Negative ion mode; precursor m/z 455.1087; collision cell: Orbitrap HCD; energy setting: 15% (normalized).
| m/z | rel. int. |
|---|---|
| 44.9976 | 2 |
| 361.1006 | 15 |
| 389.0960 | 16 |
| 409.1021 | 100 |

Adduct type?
[M+HCOO]-
Neutral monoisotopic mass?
410.1100
Which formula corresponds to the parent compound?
C22H19FN2O3S
Which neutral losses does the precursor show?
CH2O2 (formic acid from the adduct) to 409.1021
Suggested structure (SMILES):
O=C(COc1ccccc1F)Nc1ccc2c(c1)CN(C(=O)c1cccs1)CC2
